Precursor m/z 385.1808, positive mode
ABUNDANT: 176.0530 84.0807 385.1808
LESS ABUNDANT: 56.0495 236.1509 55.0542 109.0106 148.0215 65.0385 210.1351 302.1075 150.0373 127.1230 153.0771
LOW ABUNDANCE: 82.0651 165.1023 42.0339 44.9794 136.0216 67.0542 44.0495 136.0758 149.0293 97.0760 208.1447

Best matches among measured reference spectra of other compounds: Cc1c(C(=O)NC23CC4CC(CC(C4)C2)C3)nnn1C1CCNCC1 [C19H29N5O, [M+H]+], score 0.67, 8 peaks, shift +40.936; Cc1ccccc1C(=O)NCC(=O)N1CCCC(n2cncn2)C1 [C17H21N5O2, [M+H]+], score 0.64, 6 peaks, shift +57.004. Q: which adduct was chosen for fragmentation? [M+H]+. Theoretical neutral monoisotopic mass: 384.1732. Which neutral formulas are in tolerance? C16H33O6PS (-0.1 ppm), C19H30ClN2O2P (+0.5 ppm), C19H24N6OS (+0.8 ppm), C16H31ClFN2O3P (-2.5 ppm), C10H25ClN10O4 (-3.5 ppm); 43 CHNOPSFCl formulas within 5 ppm. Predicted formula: C19H24N6OS. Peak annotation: 236.1509 C11H18N5O+, 176.0530 C10H10NS+, 84.0807 C5H10N+, 56.0495 C3H6N+, 55.0542 C4H7+. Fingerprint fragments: 84.0807 = tetrahydropyridinium (piperidine type). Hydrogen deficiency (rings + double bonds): 11. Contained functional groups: amide, secondary amine, benzene ring, piperidine, thiazole. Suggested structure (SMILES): C1CNCCC1n1nnc(C(=O)NC(C)Cc2nc3ccccc3s2)c1C. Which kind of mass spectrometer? Orbitrap ID-X, MSn scans merged into one pseudo-MS2. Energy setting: NCE 15/20/40/60 merged.
